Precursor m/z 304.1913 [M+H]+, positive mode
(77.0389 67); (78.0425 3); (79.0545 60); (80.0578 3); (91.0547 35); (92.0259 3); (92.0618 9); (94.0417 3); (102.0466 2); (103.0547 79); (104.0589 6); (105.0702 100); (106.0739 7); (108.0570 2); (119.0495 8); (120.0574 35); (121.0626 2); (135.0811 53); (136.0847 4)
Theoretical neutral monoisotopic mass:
303.1834
Candidate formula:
C18H25NO3
Assign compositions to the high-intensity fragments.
135.0811 C9H11O+, 105.0702 C8H9+, 103.0547 C8H7+, 79.0545 C6H7+, 77.0389 C6H5+
Identify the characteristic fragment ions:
91.0547 = benzyl/tropylium; 77.0389 = phenyl
Detected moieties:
carboxylic acid, methoxy, tertiary amine, benzene ring, pyrrolidine
Best-matching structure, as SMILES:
COc1ccc(CCN2C(C(=O)O)CC3CCCCC32)cc1
Common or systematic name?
1-[2-(4-methoxyphenyl)ethyl]-octahydro-1H-indole-2-carboxylic acid
Instrument:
Bruker timsTOF Pro 2
Which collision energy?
60 eV
Collision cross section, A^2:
170.4
